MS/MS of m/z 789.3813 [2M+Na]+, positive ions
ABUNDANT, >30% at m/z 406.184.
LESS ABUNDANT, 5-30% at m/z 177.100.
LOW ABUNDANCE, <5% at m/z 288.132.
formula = C20H25N5O3
fragments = 406.184 C20H25N5NaO3+, 177.100 C8H14N2NaO+
smiles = CC(CNC(=O)N1CCCC1C(=O)NC1CC1)c1nc(-c2ccccc2)no1
instrument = Bruker timsTOF Pro 2
collision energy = stepped 20/40/60 eV
ccs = 269.5
